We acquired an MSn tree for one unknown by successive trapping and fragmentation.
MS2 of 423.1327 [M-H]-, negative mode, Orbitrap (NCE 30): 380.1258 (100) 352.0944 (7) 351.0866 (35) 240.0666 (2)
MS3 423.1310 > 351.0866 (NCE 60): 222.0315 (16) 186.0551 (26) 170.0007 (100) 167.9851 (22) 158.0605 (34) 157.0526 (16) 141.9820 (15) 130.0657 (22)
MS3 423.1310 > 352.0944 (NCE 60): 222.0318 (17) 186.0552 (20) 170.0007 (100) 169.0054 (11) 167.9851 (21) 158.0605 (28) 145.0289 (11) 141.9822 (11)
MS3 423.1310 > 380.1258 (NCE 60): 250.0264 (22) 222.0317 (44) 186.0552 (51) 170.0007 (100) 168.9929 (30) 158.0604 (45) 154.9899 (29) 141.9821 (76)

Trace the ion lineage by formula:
C20H24ClN2O6- -(C3H5NO)-> C17H19ClNO5-
C20H24ClN2O6- -(CHNO)-> C19H23ClNO5-
What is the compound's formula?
C20H25ClN2O6
Structural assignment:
CCOc1cc(C2NC(=O)N(C)C(C)=C2C(=O)OCC2CCCO2)cc(Cl)c1O
